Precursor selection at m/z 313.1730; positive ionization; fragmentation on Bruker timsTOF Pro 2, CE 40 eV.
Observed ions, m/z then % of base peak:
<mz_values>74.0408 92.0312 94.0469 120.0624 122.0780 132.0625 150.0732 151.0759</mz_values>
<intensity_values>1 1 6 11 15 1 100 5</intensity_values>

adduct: [M+H]+
formula: C16H22F2N2O2
smiles: CCc1cc(NC(=O)C2COCCN2CC(F)F)ccc1C
